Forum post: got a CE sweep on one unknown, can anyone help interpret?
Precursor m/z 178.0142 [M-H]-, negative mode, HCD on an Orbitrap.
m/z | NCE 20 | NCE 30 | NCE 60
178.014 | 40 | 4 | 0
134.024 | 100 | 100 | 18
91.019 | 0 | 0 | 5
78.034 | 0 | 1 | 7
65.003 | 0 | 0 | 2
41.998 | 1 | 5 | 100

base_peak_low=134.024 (C7H4NO2-); base_peak_high=41.998 (CNO-)
Which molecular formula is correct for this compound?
C8H5NO4
Structure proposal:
O=C(O)c1cccc2[nH]c(=O)oc12
